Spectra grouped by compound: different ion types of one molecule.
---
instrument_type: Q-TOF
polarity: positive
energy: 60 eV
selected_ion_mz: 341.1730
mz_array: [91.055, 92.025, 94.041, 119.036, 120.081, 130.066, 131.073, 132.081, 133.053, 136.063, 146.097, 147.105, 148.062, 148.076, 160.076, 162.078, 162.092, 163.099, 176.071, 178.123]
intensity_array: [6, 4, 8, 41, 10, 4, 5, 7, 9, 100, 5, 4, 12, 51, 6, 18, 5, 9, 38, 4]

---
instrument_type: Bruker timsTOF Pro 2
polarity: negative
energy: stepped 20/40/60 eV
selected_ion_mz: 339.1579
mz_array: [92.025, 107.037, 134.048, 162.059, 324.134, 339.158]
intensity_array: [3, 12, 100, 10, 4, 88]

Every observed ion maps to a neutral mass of 340.1657 from 341.1730 as [M+H]+; 340.1652 from 339.1579 as [M-H]-.
FORMULA: C17H20N6O2
FRAGMENTS: from the [M+H]+ precursor, 176.071 C10H10NO2+; 162.078 C7H8N5+; 148.076 C9H10NO+; 136.063 C5H6N5+; 119.036 C5H3N4+
SMILES: COc1c(C)ccc(NC(=O)C(C)n2cnc3c(N)ncnc32)c1C
